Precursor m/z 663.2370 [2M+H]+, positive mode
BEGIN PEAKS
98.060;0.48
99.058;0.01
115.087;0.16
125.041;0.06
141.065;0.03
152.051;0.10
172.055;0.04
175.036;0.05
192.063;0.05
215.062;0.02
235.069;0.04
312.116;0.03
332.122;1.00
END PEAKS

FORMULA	C14H16F3N3O3
RDBE	7
SMILES	CN1CC(NC(=O)NCc2cc(F)ccc2OC(F)F)CC1=O
NAME	1-{[2-(difluoromethoxy)-5-fluorophenyl]methyl}-3-[(3S)-1-methyl-5-oxopyrrolidin-3-yl]urea
INSTRUMENT	Bruker timsTOF Pro 2
COLLISION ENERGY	20/40/60 eV combined
CCS	229.2
